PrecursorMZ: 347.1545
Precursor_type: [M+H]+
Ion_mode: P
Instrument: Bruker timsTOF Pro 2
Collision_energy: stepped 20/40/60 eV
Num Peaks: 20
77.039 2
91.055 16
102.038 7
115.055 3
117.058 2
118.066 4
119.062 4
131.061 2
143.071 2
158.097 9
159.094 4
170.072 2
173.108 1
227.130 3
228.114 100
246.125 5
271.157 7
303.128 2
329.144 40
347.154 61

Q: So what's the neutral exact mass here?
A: 346.1463
Q: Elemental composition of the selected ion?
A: C17H23N4O2S+
Q: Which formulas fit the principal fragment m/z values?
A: 329.144 C17H21N4OS+; 228.114 C13H14N3O+; 91.055 C7H7+
Q: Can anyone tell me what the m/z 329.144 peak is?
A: C17H21N4OS+
Q: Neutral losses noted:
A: H2O (water) to 329.144
Q: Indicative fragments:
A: 91.055 = benzyl/tropylium
Q: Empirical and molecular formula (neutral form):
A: C17H22N4O2S
Q: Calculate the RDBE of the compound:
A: 9
Q: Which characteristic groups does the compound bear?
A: amide; benzene ring
Q: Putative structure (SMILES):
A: Cc1nc(C(=O)N2CCS(=O)CC2)nn1-c1ccccc1C(C)C
